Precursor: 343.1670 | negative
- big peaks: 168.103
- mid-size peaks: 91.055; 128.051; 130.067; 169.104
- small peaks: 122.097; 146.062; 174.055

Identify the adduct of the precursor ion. [M-H]-. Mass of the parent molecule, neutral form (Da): 344.1736. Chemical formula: C19H24N2O4. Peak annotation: 168.103 C9H14NO2-, 130.067 C9H8N-, 128.051 C9H6N-, 91.055 C7H7-. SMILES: Cc1ccccc1C(=O)NCC(=O)N1C(C(=O)O)CC2CCCCC21. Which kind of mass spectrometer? Bruker timsTOF Pro 2. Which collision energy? 60 eV. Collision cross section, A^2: 186.3.
